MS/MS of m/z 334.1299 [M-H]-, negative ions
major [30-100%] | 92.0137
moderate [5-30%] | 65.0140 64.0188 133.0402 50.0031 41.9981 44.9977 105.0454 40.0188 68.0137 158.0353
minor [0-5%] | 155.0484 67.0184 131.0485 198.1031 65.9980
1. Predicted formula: C18H17N5O2
2. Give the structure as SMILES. CC(C)n1ncc2ccc(NC(=O)c3cc(-c4ccco4)[nH]n3)cc21
3. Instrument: Orbitrap ID-X
4. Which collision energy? NCE 60
